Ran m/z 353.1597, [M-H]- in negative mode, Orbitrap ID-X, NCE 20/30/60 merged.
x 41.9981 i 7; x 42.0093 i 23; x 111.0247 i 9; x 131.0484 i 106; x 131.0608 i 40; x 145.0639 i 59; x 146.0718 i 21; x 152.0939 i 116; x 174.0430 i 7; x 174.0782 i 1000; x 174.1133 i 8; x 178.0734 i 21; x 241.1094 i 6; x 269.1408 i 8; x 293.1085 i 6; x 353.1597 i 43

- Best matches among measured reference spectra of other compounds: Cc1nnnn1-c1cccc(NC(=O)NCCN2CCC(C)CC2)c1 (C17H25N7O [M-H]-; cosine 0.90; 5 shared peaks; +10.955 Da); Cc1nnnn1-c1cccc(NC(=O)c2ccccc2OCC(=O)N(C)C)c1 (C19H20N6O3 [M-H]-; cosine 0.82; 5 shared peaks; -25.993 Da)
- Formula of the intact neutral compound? C15H18N10O
- Which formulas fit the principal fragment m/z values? 174.0782 C8H8N5-; 152.0939 C6H10N5-; 131.0608 C8H7N2-
- Which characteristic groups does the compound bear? urea; benzene ring
- Annotation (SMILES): Cc1nnnn1-c1cccc(NC(=O)NC2CCc3nnnn3CC2)c1
